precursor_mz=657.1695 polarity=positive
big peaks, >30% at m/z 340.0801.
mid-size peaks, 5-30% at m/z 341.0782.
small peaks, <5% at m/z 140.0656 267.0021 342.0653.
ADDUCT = [2M+Na]+
FORMULA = C14H17F2NO3S
SMILES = O=C(CCc1cc(F)ccc1F)NCC1CCS(=O)(=O)C1
NAME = 3-(2,5-difluorophenyl)-N-[(1,1-dioxo-1lambda6-thiolan-3-yl)methyl]propanamide
INSTRUMENT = Bruker timsTOF Pro 2
COLLISION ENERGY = 60 eV
CCS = 232.7
